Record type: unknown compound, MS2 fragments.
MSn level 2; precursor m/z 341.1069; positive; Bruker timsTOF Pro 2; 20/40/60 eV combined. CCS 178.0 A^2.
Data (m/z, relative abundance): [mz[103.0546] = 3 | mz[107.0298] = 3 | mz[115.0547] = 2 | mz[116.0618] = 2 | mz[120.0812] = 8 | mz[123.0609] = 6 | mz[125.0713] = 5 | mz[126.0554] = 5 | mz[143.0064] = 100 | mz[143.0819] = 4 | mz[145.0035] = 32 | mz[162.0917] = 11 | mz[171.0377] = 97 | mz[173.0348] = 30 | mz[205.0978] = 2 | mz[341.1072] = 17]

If [M+H]+ is correct, the neutral compound is 341.1069 - 1.0073 = 340.0996 Da.
Formula: C16H18ClFN2O3, +1.8 ppm, RDBE 8 (one of 89 candidates at 10 ppm).
Fragment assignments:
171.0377 C9H9ClF+, loss of C7H10N2O3
162.0917 C10H12NO+, loss of C6H7ClFNO2
143.0819 C6H11N2O2+, loss of C10H8ClFO
126.0554 C6H8NO2+, loss of C10H11ClFNO
125.0713 C6H9N2O+, loss of C10H10ClFO2
123.0609 C8H8F+, loss of C8H11ClN2O3
Parts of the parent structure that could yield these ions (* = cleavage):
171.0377 *C(C)(C)c1ccc(Cl)cc1F
143.0819 *NCCN1C(=O)CCC1=O
126.0554 *CCN1C(=O)CCC1=O
Confirmed: CC(C)(C(=O)NCCN1C(=O)CCC1=O)c1ccc(Cl)cc1F (C16H18ClFN2O3).
